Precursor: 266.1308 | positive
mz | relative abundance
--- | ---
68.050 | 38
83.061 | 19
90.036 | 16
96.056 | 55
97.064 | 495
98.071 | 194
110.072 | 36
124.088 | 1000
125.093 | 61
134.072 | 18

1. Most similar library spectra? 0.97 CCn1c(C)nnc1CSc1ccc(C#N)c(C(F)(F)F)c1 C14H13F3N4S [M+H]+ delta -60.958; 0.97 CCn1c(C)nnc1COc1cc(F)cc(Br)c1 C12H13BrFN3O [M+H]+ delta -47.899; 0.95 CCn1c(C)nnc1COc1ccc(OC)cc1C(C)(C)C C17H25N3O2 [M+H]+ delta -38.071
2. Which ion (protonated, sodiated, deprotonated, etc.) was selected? [M+H]+
3. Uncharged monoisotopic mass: 265.1227
4. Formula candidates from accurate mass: C15H20ClNO (+0.7 ppm), C13H16FN3O2 (+3.3 ppm), C13H19N3OS (-5.1 ppm), C8H17ClFN7 (+6.5 ppm), C16H15N3O (+7.6 ppm); 11 CHNOPSFCl formulas within 10 ppm
5. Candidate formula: C13H16FN3O2
6. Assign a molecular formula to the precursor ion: C13H17FN3O2+
7. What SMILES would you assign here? n1(CC)c(C)nnc1COc1c(F)cccc1OC
8. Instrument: Bruker timsTOF Pro 2
9. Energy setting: 60 eV
10. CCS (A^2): 156.4
